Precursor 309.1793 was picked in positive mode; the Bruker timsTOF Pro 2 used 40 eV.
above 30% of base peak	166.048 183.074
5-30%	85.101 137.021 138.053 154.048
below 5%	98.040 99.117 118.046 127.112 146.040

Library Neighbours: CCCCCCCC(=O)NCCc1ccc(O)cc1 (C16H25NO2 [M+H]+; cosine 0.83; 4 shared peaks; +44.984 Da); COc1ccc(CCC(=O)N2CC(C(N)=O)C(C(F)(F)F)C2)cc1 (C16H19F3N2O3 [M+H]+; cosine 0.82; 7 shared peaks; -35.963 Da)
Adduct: [M+H]+
Neutral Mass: 308.1712
Formula: C14H23F3N2O2
Fragments: 183.074 C6H10F3N2O+, 166.048 C6H7F3NO+, 138.053 C5H7F3N+
Smiles: CC(CC(=O)N1CC(C(N)=O)C(C(F)(F)F)C1)C(C)(C)C
